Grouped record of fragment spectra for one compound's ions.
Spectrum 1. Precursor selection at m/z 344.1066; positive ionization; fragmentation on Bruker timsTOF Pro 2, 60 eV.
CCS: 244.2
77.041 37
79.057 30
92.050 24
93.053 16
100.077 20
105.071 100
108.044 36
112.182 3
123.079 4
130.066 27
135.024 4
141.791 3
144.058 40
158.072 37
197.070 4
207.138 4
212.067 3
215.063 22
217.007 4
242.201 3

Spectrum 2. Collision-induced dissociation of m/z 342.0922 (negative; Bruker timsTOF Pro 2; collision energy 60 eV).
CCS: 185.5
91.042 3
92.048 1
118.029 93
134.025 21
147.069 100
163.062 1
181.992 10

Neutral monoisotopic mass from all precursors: 343.0993 from 344.1066 as [M+H]+; 343.0995 from 342.0922 as [M-H]-.
{"formula": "C17H17N3O3S", "fragments": "from the [M-H]- precursor, 181.992 C7H4NO3S-, 147.069 C9H9NO-, 118.029 C7H4NO-", "name": "N-(4-{[4-(cyanomethyl)phenyl]sulfamoyl}phenyl)propanamide", "smiles": "c1(S(=O)(=O)Nc2ccc(CC#N)cc2)ccc(NC(=O)CC)cc1"}
